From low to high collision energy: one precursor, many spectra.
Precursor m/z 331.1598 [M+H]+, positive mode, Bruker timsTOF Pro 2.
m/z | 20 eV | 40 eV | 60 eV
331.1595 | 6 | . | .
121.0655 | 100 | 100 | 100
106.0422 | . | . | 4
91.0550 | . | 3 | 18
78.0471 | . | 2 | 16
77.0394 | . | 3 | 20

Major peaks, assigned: 121.0655 C8H9O+; 91.0550 C7H7+; 78.0471 C6H6+; 77.0394 C6H5+
Top-ranked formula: C17H22N4OS
Candidate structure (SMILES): COc1ccc(CN2CCN(c3nnc(C4CC4)s3)CC2)cc1
So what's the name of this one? 1-(5-cyclopropyl-1,3,4-thiadiazol-2-yl)-4-[(4-methoxyphenyl)methyl]piperazine
